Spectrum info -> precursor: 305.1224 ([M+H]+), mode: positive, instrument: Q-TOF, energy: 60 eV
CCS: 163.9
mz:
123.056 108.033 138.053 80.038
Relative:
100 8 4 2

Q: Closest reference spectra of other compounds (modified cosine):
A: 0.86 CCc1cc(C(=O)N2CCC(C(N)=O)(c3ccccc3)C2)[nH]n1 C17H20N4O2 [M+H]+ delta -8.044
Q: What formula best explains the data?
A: C12H15F3N4O2
Q: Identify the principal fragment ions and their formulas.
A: 138.053 C5H7F3N+
Q: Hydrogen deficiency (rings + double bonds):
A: 6
Q: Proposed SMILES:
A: CCc1cc(C(=O)N2CC(C(N)=O)C(C(F)(F)F)C2)[nH]n1
